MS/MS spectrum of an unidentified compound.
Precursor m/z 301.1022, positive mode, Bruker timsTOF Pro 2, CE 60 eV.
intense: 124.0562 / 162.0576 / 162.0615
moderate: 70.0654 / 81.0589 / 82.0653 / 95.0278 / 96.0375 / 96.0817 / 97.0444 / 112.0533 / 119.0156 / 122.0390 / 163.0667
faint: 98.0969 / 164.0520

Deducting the [M+H]+ adduct from the precursor gives 301.1022 - 1.0073 = 300.0949 Da.
48 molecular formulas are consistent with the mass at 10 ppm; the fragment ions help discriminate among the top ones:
C11H11F3N6O +0.9 ppm, 98%
C13H15ClF2N4 -1.4 ppm, 98%
C13H17FN2O3S +1.8 ppm, 100%
C8H12F4N6O2 -2.9 ppm, 98%
C7H18FN6O2PS +5.2 ppm, 100%
Spectrum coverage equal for C13H17FN2O3S and C7H18FN6O2PS. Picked C13H17FN2O3S, +1.8 ppm, RDBE 6.
Explained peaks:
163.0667 C9H8FN2+, loss of C4H10O3S
162.0576 C6H12NO2S+, loss of C7H6FNO
124.0562 C7H7FN+, loss of C6H11NO3S
119.0156 C4H7O2S+, loss of C9H11FN2O
97.0444 C6H6F+, loss of C7H12N2O3S
96.0817 C6H10N+, loss of C7H8FNO3S
70.0654 C4H8N+, loss of C9H10FNO3S
Bond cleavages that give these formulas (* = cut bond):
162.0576 *CN(C)C1CCS(=O)(=O)C1
119.0156 *C1CCS(=O)(=O)C1
97.0444 *c1cccc(F)c1
Formula C13H17FN2O3S - structure CN(CC(=O)Nc1cccc(F)c1)C1CCS(=O)(=O)C1.
